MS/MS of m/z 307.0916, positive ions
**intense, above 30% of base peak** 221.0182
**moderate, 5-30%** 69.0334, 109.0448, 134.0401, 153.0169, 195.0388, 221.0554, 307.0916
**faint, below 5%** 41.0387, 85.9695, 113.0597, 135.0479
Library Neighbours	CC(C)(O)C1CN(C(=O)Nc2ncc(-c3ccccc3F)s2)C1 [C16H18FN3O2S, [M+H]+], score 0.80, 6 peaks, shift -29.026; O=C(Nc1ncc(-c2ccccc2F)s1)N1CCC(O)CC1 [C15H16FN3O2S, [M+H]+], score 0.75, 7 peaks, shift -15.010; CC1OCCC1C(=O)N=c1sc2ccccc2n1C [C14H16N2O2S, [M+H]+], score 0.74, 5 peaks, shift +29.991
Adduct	[M+H]+
Neutral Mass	306.0838
Candidate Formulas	C10H18F3O5P (-0.2 ppm), C23H11F (-0.5 ppm), C15H15FN2O2S (+1.6 ppm), C14H14N2O6 (-2.8 ppm); 27 CHNOPSFCl formulas within 5 ppm
Formula	C15H15FN2O2S
Precursor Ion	C15H16FN2O2S+
Fragments	221.0554 C11H10FN2S+; 221.0182 C10H6FN2OS+; 195.0388 C9H8FN2S+; 109.0448 C7H6F+; 69.0334 C4H5O+
Rdbe	9
Smiles	CC1OCCC1C(=O)Nc1ncc(-c2ccc(F)cc2)s1
Name	N-[5-(4-fluorophenyl)-1,3-thiazol-2-yl]-2-methyloxolane-3-carboxamide
Instrument	Orbitrap ID-X
Collision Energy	stepped or merged NCE 20/30/60
